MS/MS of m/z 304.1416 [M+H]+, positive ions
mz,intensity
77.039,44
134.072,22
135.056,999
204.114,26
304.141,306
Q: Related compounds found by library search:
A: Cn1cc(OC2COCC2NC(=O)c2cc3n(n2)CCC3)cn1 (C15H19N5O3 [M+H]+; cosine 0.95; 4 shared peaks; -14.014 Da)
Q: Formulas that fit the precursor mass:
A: C14H17N5O3 (+3.9 ppm), C11H21ClF3N3O (+5.9 ppm), C11H18F5N3O (-8.8 ppm); 29 CHNOPSFCl formulas within 10 ppm
Q: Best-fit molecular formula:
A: C14H17N5O3
Q: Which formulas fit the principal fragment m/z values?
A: 135.056 C7H7N2O+
Q: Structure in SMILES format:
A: O=C(NC1COCC1Oc1cn[nH]c1)c1cc2n(n1)CCC2
Q: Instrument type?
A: Bruker timsTOF Pro 2
Q: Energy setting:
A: 20/40/60 eV combined
Q: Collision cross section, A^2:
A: 166.8
